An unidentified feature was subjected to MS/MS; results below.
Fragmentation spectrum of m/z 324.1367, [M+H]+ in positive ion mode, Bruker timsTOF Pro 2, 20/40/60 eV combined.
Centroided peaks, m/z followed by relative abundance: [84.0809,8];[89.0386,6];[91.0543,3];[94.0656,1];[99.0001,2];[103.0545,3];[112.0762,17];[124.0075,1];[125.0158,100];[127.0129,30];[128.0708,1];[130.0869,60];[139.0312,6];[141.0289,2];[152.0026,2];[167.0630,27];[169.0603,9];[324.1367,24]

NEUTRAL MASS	323.1288
PRECURSOR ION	C17H23ClNO3+
FRAGMENTS	167.0630 C10H12Cl+; 130.0869 C6H12NO2+; 125.0158 C7H6Cl+; 112.0762 C6H10NO+; 84.0809 C5H10N+
FORMULA	C17H22ClNO3
SMILES	CC(C)C(C(=O)N1CCC(C(=O)O)CC1)c1cccc(Cl)c1
